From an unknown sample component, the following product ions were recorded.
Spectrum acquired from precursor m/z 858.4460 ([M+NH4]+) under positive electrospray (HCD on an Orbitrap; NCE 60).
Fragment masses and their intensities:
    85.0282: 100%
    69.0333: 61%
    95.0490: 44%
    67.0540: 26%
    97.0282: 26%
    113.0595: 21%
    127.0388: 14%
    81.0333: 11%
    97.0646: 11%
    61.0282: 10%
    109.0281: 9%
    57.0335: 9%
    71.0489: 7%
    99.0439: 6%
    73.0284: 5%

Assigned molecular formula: C42H64O17
Tentative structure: C1(OCC2OC(OC3C(C)OC(OC4CCC5(C)C(=CCC6C5CCC5(C)C(C7=CC(=O)OC7)CCC65O)C4)CC3OC)C(O)C(O)C2O)OC(CO)C(O)C(O)C1O
